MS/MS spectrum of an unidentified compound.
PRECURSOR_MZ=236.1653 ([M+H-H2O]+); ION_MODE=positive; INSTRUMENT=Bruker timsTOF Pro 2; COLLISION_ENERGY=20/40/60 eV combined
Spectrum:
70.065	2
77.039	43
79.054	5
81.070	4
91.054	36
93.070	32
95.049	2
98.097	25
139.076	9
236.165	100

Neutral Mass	253.1678
Precursor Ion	C14H22NO2+
Fragments	139.076 C8H11O2+, 98.097 C6H12N+, 93.070 C7H9+, 91.054 C7H7+, 77.039 C6H5+
Formula	C14H23NO3
Rdbe	4
Groups	amide, alcohol
Smiles	CN(CC1(CO)CC1)C(=O)C1CC12CCOCC2
Name	N-{[1-(hydroxymethyl)cyclopropyl]methyl}-N-methyl-6-oxaspiro[2.5]octane-1-carboxamide
